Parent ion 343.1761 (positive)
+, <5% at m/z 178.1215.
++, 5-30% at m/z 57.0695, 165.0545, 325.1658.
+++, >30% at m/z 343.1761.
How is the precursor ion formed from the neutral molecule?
[M+H]+
How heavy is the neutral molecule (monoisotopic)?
342.1692
Possible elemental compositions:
C18H22N4O3 (-1.1 ppm), C14H26F3N2O2P (+1.2 ppm), C9H24FN8O3P (-1.4 ppm), C18H25ClF2N2 (+4.1 ppm), C11H27FN6OS2 (+4.8 ppm); 25 CHNOPSFCl formulas within 5 ppm
Which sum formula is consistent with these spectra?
C18H22N4O3
What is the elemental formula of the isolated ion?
C18H23N4O3+
Neutral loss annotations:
H2O (water) to 325.1658
Suggested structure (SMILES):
COc1cc(OC)cc(C(=O)NCc2ccnc(N3CCCC3)n2)c1
Which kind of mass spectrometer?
Orbitrap ID-X
Energy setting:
NCE 20%
